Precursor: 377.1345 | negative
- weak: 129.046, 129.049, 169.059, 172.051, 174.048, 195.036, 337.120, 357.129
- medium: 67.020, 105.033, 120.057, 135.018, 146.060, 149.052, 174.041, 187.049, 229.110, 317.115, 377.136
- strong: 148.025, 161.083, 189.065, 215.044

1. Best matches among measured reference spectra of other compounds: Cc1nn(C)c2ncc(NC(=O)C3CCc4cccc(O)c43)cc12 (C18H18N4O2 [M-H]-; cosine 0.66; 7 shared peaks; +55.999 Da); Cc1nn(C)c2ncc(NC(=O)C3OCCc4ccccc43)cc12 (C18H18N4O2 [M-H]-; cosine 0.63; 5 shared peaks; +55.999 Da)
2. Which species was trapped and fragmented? [M-H]-
3. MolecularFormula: C17H17F3N6O
4. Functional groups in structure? amide; pyridine; imidazole; pyrazole; trifluoromethyl
5. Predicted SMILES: Cc1nn(C)c2ncc(NC(=O)C3CCn4c(cnc4C(F)(F)F)C3)cc12
6. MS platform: Bruker timsTOF Pro 2
7. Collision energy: 40 eV
8. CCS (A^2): 191.7
